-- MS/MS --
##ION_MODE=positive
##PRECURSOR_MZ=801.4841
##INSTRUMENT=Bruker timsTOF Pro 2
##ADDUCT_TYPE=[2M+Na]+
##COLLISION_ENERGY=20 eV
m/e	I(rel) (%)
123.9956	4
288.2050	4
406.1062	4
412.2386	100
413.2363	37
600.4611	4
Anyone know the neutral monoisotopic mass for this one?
389.2479
Elemental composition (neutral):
C22H32FN3O2
Give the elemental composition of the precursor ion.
C44H64F2N6NaO4+
Structure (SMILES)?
O=C(NCCC(=O)N1CCC(CN2CCCCCC2)CC1)c1ccc(F)cc1
Structure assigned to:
N-(3-{4-[(azepan-1-yl)methyl]piperidin-1-yl}-3-oxopropyl)-4-fluorobenzamide
